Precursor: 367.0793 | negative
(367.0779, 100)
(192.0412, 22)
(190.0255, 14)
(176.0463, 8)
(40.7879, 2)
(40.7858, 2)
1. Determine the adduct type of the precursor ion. [M-H]-
2. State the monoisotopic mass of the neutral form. 368.0869
3. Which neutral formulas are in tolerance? C16H12N6O5 (-0.9 ppm), C8H20Cl2F2N8S (-3.0 ppm), C13H18F6O3S (-4.1 ppm), C15H25ClO4S2 (-4.6 ppm), C10H22FO11P (-4.9 ppm); 75 CHNOPSFCl formulas within 5 ppm
4. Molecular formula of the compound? C16H12N6O5
5. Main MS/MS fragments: 192.0412 C8H6N3O3-, 190.0255 C8H4N3O3-, 176.0463 C8H6N3O2-
6. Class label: Benzimidazoles
7. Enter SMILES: O=[N+]([O-])c1ccc2nc(COCc3nc4ccc([N+](=O)[O-])cc4[nH]3)[nH]c2c1
8. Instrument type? Orbitrap ID-X
9. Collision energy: 20% (normalized)
